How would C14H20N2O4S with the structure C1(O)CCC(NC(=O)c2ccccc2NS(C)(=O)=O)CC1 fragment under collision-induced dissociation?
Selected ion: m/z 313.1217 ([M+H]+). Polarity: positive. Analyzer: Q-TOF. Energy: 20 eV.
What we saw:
strong (>30%): 198.0227 [C8H8NO3S+]
medium (5-30%): 116.1074 [C6H14NO+] 200.0183 215.0493 [C8H11N2O3S+] 234.1366 [C13H18N2O2+] 295.1114 [C14H19N2O3S+] 313.1220 [C14H21N2O4S+]
weak (<5%): 81.0701 [C6H9+] 98.0966 [C6H12N+] 114.0922 [C6H12NO+]
